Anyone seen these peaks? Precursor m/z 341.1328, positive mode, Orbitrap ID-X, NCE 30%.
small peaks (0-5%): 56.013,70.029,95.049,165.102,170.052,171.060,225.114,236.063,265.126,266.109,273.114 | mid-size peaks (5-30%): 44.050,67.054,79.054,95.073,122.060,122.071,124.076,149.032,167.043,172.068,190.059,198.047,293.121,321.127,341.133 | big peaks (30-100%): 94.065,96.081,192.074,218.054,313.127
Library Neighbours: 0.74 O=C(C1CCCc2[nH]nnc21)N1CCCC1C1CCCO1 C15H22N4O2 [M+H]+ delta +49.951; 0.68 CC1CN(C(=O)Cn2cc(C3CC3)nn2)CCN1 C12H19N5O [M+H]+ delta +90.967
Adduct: [M+H]+
Candidate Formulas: C14H15F3N6O (-1.2 ppm), C17H14F2N6 (+2.1 ppm), C19H20N2O2S (+2.9 ppm), C11H16N8O5 (+3.4 ppm); 33 CHNOPSFCl formulas within 5 ppm
Formula: C14H15F3N6O
Precursor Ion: C14H16F3N6O+
Smiles: O=C(C1CCc2n[nH]nc2C1)N1CCn2c(cnc2C(F)(F)F)C1
